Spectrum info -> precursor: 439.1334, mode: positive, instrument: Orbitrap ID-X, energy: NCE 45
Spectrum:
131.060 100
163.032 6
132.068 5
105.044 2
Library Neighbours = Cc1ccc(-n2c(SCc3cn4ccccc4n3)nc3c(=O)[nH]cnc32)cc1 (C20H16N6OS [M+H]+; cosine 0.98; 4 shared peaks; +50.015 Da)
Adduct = [M+H]+
Candidate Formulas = C24H18N6OS (-0.4 ppm), C14H26Cl2F2N4O5 (+2.9 ppm), C16H17ClF2N10O (+4.1 ppm); 136 CHNOPSFCl formulas within 5 ppm
Formula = C24H18N6OS
Name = 3-[({IMIDAZO[1,2-A]PYRIDIN-2-YL}METHYL)SULFANYL]-5-(4-METHOXYPHENYL)-[1,2,4]TRIAZOLO[4,3-C]QUINAZOLINE
Smiles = COc1ccc(-c2nc3ccccc3c3nnc(SCc4cn5ccccc5n4)n23)cc1
